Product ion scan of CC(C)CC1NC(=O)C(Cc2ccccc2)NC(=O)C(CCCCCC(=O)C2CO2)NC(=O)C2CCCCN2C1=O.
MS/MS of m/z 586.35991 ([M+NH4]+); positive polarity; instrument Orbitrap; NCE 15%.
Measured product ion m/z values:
strong (>30%): 569.33335 [C31H45N4O6+]
medium (5-30%): 309.18097 551.32272 [C31H43N4O5+]
weak (<5%): 84.08039 [C5H10N+] 170.11753 225.15972 372.22838 458.26498 [C25H36N3O5+]
